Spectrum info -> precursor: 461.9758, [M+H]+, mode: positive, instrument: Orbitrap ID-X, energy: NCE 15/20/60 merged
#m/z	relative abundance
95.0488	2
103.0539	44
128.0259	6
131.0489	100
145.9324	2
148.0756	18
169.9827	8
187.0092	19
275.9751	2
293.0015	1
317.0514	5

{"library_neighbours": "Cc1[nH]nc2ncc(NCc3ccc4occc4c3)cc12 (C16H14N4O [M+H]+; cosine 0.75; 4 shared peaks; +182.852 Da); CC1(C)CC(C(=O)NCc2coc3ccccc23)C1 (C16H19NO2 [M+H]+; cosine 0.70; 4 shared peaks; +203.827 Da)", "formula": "C18H15Cl4N3OS", "smiles": "O=C(C=Cc1ccccc1)NC(NC(=S)Nc1ccc(Cl)cc1)C(Cl)(Cl)Cl"}
